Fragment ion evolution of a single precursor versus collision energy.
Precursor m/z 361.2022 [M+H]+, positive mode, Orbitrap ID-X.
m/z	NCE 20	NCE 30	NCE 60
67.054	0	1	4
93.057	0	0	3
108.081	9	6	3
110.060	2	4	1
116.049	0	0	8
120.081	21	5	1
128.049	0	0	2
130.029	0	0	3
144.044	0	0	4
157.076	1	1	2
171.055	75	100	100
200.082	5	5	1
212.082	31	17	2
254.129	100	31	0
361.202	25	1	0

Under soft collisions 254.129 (C15H16N3O+) leads; under hard collisions 171.055 (C10H7N2O+) leads.
Main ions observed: 254.129 C15H16N3O+, 212.082 C12H10N3O+, 171.055 C10H7N2O+, 120.081 C8H10N+
Give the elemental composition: C22H24N4O
2D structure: CN(c1ccccc1)C1CCN(C(=O)c2ccnn2-c2ccccc2)CC1
What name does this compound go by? N-methyl-N-phenyl-1-(1-phenyl-1H-pyrazole-5-carbonyl)piperidin-4-amine
